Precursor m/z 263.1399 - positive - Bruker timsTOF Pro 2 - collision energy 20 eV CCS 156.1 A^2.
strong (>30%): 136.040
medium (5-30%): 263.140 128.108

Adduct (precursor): [M+H]+. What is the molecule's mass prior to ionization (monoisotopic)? 262.1317. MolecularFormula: C14H18N2O3. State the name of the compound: 6-methyl-3-{octahydrocyclopenta[b][1,4]oxazine-4-carbonyl}-1,2-dihydropyridin-2-one. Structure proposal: Cc1ccc(C(=O)N2CCOC3CCCC32)c(=O)[nH]1.
